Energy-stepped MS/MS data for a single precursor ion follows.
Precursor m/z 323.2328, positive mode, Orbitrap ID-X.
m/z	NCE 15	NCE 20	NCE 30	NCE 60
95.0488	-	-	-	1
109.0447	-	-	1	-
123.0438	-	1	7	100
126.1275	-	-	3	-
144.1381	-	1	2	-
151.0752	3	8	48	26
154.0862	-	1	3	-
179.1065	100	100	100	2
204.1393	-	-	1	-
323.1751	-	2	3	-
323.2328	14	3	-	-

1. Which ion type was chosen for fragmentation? [M+H]+
2. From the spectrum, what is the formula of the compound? C18H30N2O3
3. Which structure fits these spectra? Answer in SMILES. CCOc1ccc(CNCCCN2CCOCC2)cc1OCC
